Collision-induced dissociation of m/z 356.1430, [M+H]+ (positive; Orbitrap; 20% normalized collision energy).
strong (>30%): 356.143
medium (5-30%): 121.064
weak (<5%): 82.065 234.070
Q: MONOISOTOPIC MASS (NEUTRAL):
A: 355.1354
Q: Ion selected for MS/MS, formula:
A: C19H22N3O2S+
Q: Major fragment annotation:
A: 121.064 C8H9O+
Q: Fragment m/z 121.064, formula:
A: C8H9O+
Q: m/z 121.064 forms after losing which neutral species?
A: C11H13N3OS
Q: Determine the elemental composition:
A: C19H21N3O2S
Q: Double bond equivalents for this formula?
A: 11
Q: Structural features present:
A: methoxy, tertiary amine, benzene ring, piperidine, thiophene
Q: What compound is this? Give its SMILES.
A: c1(C2CCN(Cc3cccc(OC)c3)CC2)nnc(-c2ccsc2)o1
